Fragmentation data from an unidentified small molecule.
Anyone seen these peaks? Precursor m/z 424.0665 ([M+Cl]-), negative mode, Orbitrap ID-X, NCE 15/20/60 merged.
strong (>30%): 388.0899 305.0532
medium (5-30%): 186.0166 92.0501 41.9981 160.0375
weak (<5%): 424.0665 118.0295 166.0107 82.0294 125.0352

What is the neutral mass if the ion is [M+Cl]-? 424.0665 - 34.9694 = 389.0971 Da.
Taking C19H14F3N3O3 from the 77 candidates at 5 ppm (-4.2 ppm error, RDBE 13).
Peak-by-peak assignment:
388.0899 C19H13F3N3O3-, loss of hydrogen chloride (ClH)
160.0375 C7H5F3N-, loss of C12H9ClN2O3
92.0501 C6H6N-, loss of C13H8ClF3N2O3
41.9981 CNO-, loss of C18H14ClF3N2O2; cyanate
Correct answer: Cc1cc(C(=O)Nc2cccc(C(=O)Nc3cccc(C(F)(F)F)c3)c2)on1 with formula C19H14F3N3O3
